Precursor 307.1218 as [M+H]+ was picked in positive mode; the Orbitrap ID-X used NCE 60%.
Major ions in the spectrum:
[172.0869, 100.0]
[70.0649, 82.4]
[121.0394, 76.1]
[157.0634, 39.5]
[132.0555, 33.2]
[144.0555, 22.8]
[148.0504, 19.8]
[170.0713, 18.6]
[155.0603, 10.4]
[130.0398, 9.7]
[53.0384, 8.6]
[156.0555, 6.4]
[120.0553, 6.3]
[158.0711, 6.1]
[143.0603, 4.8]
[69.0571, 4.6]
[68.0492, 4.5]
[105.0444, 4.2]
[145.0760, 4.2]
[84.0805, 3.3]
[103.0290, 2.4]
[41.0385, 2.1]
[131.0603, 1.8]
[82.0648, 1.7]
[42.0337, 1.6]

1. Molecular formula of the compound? C14H18N4O2S
2. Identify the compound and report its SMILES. CN(C1CCN(c2ccc(C#N)cn2)C1)S(=O)(=O)C1CC1
